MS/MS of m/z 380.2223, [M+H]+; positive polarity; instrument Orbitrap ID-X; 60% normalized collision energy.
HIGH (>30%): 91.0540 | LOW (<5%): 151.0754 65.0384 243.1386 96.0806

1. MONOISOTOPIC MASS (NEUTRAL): 379.2147
2. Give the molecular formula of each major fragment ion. 151.0754 C9H11O2+; 91.0540 C7H7+
3. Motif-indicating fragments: 91.0540 = benzyl/tropylium
4. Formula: C24H29NO3
5. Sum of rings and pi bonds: 11
6. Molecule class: Piperidines / Benzylpiperidines
7. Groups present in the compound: ketone; methoxy; tertiary amine; benzene ring; piperidine
8. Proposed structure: C(c1ccccc1)N1CCC(CC2Cc3cc(OC)c(OC)cc3C2=O)CC1
9. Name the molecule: donepezil
